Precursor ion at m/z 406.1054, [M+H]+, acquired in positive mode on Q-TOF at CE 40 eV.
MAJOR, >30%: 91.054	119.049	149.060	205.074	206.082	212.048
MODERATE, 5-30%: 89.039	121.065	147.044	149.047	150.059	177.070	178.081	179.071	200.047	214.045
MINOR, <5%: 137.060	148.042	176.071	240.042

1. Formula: C20H20ClNO6
2. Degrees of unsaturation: 11
3. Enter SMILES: COC(=O)Cc1ccc(OCC(=O)Nc2cc3c(cc2Cl)OCCCO3)cc1
